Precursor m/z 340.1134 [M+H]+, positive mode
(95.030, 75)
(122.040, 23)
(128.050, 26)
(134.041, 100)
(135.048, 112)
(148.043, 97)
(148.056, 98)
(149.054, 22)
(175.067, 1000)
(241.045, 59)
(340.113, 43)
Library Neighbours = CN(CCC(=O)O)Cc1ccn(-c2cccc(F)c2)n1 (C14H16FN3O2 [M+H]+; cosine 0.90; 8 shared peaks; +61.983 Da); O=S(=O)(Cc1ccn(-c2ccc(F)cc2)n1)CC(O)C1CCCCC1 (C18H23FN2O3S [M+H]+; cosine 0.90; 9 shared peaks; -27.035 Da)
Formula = C15H18FN3O3S
Precursor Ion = C15H19FN3O3S+
Fragments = 175.067 C10H8FN2+; 148.043 C5H10NO2S+; 95.030 C6H4F+
Rdbe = 8
Smiles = CCNC(=O)CCS(=O)(=O)Cc1ccn(-c2cccc(F)c2)n1
Instrument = Bruker timsTOF Pro 2
Collision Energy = stepped 20/40/60 eV
Ccs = 174.2
